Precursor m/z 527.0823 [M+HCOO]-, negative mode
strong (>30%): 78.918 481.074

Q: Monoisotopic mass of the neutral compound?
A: 482.0841
Q: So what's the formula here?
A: C24H23BrN2O4
Q: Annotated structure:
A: CCOc1ccc(C(CNC(=O)c2ccc(Br)o2)c2c[nH]c3ccccc23)cc1OC
Q: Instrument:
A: Orbitrap ID-X
Q: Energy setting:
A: merged NCE 15/20/60
